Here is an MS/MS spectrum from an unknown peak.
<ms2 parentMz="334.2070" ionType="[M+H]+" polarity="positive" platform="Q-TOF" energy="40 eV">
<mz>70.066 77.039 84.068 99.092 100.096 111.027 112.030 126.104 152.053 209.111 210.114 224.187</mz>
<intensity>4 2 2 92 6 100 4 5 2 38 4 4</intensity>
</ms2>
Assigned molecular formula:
C17H27N5S
Compound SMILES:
CCCn1c(C)nnc1CN1CCN(C(C)c2ccsc2)CC1
Give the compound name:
1-[(5-methyl-4-propyl-4H-1,2,4-triazol-3-yl)methyl]-4-[1-(thiophen-3-yl)ethyl]piperazine
